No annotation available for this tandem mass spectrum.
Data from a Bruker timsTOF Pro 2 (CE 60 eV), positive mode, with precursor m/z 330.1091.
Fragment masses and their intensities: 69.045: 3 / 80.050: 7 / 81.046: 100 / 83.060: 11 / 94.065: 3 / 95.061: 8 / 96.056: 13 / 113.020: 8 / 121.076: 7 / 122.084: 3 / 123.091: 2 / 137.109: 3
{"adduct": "[M+H]+", "formula": "C14H17F2N3O2S", "smiles": "CC(C)Cn1ccnc1CNS(=O)(=O)c1cc(F)cc(F)c1"}
